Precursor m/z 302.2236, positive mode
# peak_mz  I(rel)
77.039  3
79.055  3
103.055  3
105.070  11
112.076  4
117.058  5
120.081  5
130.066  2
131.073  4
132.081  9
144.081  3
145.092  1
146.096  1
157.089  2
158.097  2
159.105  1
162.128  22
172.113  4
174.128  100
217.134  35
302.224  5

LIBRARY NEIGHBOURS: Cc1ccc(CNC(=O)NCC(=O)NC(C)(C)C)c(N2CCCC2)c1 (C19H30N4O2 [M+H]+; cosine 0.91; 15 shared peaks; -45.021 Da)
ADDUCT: [M+H]+
FORMULA: C18H27N3O
DIAGNOSTIC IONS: 77.039 = phenyl
RDBE: 7
SMILES: Cc1ccc(CNC(=O)N(C)C2CCC2)c(N2CCCC2)c1
INSTRUMENT: Bruker timsTOF Pro 2
COLLISION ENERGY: stepped 20/40/60 eV
CCS: 176.6
